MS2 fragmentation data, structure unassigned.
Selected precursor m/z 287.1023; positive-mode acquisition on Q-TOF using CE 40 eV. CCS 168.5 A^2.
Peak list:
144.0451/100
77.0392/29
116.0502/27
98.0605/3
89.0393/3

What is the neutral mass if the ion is [M+H]+? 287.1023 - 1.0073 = 286.0950 Da.
formula_candidates=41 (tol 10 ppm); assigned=C15H14N2O4; error=-1.2 ppm; rdbe=10
Product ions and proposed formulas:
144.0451 C9H6NO+, loss of C6H9NO3
116.0502 C8H6N+, loss of C7H9NO4
98.0605 C5H8NO+, loss of C10H7NO3
77.0392 C6H5+, loss of C9H10N2O4; phenyl
Putative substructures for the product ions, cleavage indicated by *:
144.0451 *c1cc(-c2ccccc2)no1
77.0392 *c1ccccc1
Confirmed: O=C(O)C1CCN(C(=O)c2cc(-c3ccccc3)no2)C1 (C15H14N2O4).
Mirror-image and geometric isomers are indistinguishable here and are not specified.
